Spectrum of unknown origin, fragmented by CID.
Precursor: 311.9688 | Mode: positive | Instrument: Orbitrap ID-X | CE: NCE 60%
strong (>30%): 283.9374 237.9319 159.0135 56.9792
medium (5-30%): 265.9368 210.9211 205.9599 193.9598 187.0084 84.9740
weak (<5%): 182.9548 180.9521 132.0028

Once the [M+H]+ adduct is accounted for, M = 311.9688 - 1.0073 = 310.9615 Da.
Elemental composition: C12H10BrNO2S, -0.1 ppm, RDBE 8.
Observed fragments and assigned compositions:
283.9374 C10H7BrNO2S+, loss of ethylene (C2H4)
237.9319 C9H5BrNS+, loss of C3H6O2
187.0084 C10H5NOS+, loss of C2H6BrO
159.0135 C9H5NS+, loss of C3H6BrO2
Fragment-to-structure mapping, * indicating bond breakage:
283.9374 *OC(=O)c1csc(-c2ccccc2Br)n1
237.9319 *c1csc(-c2ccccc2Br)n1
187.0084 *C(=O)c1csc(-c2ccccc2*)n1
159.0135 *c1csc(-c2ccccc2*)n1
This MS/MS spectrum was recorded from CCOC(=O)c1csc(-c2ccccc2Br)n1, which has the formula C12H10BrNO2S.
